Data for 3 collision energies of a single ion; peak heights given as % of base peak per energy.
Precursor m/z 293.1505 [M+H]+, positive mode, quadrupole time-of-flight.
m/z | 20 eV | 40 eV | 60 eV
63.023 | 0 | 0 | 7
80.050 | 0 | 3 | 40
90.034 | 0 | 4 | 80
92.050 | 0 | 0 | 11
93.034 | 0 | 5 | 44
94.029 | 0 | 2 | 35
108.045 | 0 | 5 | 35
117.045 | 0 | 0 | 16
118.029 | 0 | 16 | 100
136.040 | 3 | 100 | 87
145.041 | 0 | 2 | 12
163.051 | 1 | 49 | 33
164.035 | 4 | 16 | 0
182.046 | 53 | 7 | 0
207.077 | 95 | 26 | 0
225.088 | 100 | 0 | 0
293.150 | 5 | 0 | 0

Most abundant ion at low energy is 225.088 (C10H13N2O4+); at high energy it is 118.029 (C7H4NO+).
1. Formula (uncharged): C15H20N2O4
2. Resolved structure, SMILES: Cc1nc(C(=O)NCCOC2CCCC2)ccc1C(=O)O
